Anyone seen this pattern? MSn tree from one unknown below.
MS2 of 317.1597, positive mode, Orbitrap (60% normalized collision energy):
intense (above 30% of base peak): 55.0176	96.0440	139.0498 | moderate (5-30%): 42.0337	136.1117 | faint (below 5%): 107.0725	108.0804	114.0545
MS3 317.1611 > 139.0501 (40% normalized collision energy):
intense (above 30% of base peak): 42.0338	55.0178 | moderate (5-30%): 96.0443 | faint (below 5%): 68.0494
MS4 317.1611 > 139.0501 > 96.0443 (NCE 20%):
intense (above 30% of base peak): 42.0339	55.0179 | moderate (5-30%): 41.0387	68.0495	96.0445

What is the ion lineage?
C16H21N4O3+ -(C10H14N2O)-> C6H7N2O2+ -(CHNO)-> C5H6NO+
- Which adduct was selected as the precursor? [M+H]+
- Molecular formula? C16H20N4O3
- Annotation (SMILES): CCc1ccc(NC(=O)NCc2cn(C)c(=O)[nH]c2=O)cc1C
